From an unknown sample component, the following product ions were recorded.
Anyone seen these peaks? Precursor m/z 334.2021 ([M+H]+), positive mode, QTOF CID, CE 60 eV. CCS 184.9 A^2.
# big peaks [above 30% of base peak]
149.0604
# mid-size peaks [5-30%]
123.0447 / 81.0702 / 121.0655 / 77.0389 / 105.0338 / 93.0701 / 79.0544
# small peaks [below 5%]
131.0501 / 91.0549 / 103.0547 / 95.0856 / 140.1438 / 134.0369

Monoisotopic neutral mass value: 333.1940
Calculated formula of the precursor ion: C19H28NO4+
Single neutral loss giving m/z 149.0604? C10H19NO2
Informative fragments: 91.0549 = benzyl/tropylium; 77.0389 = phenyl
Elemental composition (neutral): C19H27NO4
Putative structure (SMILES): CC(C)CC1OCCCC1NC(=O)Cc1ccc2c(c1)OCCO2
